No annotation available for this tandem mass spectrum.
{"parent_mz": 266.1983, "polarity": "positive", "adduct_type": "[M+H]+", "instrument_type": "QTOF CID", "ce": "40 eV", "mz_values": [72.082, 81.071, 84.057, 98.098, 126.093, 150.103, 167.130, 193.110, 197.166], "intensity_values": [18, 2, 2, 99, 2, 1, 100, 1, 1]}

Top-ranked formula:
C13H23N5O
Annotated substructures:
amide; primary amine; piperidine
Elucidated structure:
CC(C)C(N)C(=O)N1CCCC(Cn2cncn2)C1
What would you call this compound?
(2S)-2-amino-3-methyl-1-{3-[(1H-1,2,4-triazol-1-yl)methyl]piperidin-1-yl}butan-1-one
